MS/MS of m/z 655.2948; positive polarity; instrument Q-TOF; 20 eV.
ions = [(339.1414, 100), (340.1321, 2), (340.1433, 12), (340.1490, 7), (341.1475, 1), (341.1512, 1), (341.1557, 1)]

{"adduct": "[2M+Na]+", "formula": "C16H20N4O3"}
